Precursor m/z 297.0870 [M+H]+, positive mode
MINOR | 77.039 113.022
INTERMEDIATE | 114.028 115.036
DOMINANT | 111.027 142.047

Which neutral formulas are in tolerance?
C14H14F2N2OS (+0.8 ppm), C17H13FN2S (+4.6 ppm), C9H17FN4O2S2 (+6.8 ppm); 51 CHNOPSFCl formulas within 10 ppm
Neutral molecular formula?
C14H14F2N2OS
Key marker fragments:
77.039 = phenyl
Candidate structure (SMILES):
N(CC(=O)NCCc1cccs1)c1cc(F)cc(F)c1
Instrument:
Bruker timsTOF Pro 2
Energy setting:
40 eV
Collision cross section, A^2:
166.6
